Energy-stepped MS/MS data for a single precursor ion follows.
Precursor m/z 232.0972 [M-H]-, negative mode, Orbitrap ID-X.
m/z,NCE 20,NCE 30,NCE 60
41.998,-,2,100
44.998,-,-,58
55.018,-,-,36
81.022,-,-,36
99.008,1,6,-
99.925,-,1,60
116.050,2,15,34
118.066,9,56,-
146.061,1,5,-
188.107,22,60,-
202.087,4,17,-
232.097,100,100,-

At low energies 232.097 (C13H14NO3-) dominates the spectrum; 41.998 (CNO-) does so at high energies.
Fragments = 202.087 C12H12NO2-; 188.107 C12H14NO-; 118.066 C8H8N-; 116.050 C8H6N-; 81.022 C4H3NO-; 55.018 C3H3O-; 44.998 CHO2-; 41.998 CNO-
Formula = C13H15NO3
Smiles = Cc1ccc(CN2CC(C(=O)O)CC2=O)cc1
